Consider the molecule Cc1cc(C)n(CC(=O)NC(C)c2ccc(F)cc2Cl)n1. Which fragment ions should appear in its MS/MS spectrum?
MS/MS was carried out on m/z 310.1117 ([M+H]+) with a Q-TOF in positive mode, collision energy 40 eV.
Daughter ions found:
75.023:2 "C6H3+"
97.077:3 "C5H9N2+"
101.039:22 "C8H5+"
102.046:13
109.077:45 "C6H9N2+"
121.045:37 "C8H6F+"
129.045:2
137.016:25
154.098:3 "C7H12N3O+"
157.022:100 "C8H7ClF+"
CCS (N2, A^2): 173.6
